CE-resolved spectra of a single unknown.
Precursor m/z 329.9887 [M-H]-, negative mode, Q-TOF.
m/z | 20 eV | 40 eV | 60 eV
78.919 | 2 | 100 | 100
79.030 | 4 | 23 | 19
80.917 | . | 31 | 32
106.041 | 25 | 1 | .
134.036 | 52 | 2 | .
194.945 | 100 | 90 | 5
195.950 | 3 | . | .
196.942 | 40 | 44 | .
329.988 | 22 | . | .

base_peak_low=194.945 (C8H4BrO-); base_peak_high=78.919 (Br-)
formula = C14H10BrN3O2
smiles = O=C(NCc1cncnc1)c1cc2cc(Br)ccc2o1
name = 5-bromo-N-[(pyrimidin-5-yl)methyl]-1-benzofuran-2-carboxamide
